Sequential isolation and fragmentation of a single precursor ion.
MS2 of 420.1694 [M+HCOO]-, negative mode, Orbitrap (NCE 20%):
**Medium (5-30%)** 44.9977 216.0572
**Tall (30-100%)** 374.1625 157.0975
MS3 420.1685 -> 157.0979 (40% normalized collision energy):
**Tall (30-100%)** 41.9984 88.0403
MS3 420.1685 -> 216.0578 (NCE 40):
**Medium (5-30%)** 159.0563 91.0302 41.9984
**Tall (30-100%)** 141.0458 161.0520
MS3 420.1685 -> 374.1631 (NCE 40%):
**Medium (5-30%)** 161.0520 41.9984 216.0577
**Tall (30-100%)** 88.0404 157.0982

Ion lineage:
C19H23FN5O5- -(C12H10FN3O3)-> C7H13N2O2-
C19H23FN5O5- -(C8H16N2O4)-> C11H7FN3O-
C19H23FN5O5- -(CH2O2)-> C18H21FN5O3-
Q: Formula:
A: C18H22FN5O3
Q: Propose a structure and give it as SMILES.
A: COCC(=O)N1CCN(C(=O)NCc2ccc(-n3ccnc3)c(F)c2)CC1
